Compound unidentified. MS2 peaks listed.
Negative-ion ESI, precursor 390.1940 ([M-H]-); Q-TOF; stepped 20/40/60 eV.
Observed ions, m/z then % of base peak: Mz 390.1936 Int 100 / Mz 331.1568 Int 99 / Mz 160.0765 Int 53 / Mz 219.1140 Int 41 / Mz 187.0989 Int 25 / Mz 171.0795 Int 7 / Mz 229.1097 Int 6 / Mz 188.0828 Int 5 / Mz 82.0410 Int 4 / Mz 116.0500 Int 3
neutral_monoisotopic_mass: 391.2008. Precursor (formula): C22H24N5O2-. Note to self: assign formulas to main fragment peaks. 331.1568 C20H19N4O-; 229.1097 C12H13N4O-; 219.1140 C12H15N2O2-; 187.0989 C10H11N4-; 160.0765 C10H10NO-; 116.0500 C8H6N-; 82.0410 C3H4N3-. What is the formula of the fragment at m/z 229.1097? C12H13N4O-. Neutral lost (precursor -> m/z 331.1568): C2H5NO. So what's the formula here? C22H25N5O2. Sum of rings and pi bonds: 13. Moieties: amide, benzene ring. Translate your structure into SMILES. c1cccc(C(NC(=O)CC(NC(C)=O)c2ccc(C)cc2)c2n[nH]c(C)n2)c1.
